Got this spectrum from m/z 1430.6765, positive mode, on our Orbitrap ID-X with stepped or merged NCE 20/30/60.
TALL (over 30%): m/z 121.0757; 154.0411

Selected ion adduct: [M+H]+
Suggest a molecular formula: C70H92ClN17O14
Which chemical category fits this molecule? Organic Polymers / Polypeptides
What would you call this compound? Cetrorelix (Acetate)
Give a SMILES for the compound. CC(=O)NC(Cc1ccc2ccccc2c1)C(=O)NC(Cc1ccc(Cl)cc1)C(=O)NC(Cc1cccnc1)C(=O)NC(CO)C(=O)NC(Cc1ccc(O)cc1)C(=O)NC(CCCNC(N)=O)C(=O)NC(CC(C)C)C(=O)NC(CCCNC(=N)N)C(=O)N1CCCC1C(=O)NC(C)C(N)=O
